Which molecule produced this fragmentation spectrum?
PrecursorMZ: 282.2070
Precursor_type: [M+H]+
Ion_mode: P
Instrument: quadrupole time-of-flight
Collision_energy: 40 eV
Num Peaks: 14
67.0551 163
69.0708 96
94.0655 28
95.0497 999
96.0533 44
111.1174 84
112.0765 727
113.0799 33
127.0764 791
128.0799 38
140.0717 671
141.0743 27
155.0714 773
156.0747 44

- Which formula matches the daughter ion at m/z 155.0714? C8H11O3+
- Which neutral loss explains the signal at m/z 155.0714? C8H17N
- Candidate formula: C16H27NO3
- Ring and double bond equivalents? 4
- Annotated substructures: ester; amide; methoxy
- Any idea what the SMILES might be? COC(=O)C1CCC(C(=O)NC2(C)CCC(C)CC2)C1
